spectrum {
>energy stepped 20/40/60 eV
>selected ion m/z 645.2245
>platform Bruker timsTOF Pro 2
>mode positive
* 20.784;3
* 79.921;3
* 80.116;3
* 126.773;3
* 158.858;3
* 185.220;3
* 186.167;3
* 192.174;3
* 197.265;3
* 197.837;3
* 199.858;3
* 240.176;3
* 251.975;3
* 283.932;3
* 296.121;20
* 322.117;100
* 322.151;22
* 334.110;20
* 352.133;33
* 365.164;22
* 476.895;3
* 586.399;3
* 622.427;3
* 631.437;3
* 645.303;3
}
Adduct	[2M+Na]+
Formula	C15H21NO4S
Precursor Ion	C30H42N2NaO8S2+
Groups	carboxylic acid; amide; thiophene
Smiles	CC1CCC(CCC(=O)NC(CC(=O)O)c2cccs2)O1
Name	3-[3-(5-methyloxolan-2-yl)propanamido]-3-(thiophen-2-yl)propanoic acid
